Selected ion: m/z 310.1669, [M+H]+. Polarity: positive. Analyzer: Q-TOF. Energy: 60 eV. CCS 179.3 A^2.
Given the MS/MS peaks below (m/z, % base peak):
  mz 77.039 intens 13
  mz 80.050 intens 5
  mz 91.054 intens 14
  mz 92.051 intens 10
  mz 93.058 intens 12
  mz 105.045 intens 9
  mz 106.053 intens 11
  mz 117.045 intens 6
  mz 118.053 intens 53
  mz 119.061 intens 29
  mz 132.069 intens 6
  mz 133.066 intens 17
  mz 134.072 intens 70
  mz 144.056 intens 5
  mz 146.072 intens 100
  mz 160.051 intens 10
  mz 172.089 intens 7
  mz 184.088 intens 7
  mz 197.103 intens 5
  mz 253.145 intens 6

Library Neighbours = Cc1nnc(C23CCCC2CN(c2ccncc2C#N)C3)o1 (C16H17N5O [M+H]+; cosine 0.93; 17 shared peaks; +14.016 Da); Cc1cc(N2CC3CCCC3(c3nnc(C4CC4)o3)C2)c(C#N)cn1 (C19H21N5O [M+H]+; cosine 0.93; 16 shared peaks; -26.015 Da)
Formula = C17H19N5O
Groups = nitrile, pyridine, pyrrolidine
Smiles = Cc1cc(N2CC3CCCC3(c3nnc(C)o3)C2)c(C#N)cn1
